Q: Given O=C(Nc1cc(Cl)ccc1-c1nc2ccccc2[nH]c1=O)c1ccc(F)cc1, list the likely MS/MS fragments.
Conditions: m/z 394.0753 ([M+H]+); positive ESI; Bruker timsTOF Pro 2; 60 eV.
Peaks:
{74.0151, 4}, {75.0229, 9} <C6H3+>, {95.0293, 53} <C6H4F+>, {123.0245, 100} <C7H4FO+>
CCS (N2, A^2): 188.0
